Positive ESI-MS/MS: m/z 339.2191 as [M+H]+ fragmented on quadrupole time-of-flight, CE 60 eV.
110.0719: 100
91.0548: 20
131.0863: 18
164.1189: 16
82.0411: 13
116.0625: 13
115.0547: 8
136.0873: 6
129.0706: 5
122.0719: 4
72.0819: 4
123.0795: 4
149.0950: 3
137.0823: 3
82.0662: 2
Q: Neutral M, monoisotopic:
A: 338.2107
Q: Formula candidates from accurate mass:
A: C17H27FN4O2 (+0.1 ppm), C18H31N2O2P (-1.5 ppm), C20H26N4O (+3.4 ppm), C17H30N4OS (-6.5 ppm); 24 CHNOPSFCl formulas within 10 ppm
Q: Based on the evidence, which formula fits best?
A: C20H26N4O
Q: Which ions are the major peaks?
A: 131.0863 C10H11+, 110.0719 C5H8N3+, 91.0548 C7H7+
Q: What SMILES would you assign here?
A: Cc1ccc(C=CCC(=O)NC(c2nnc3n2CCC3)C(C)C)cc1
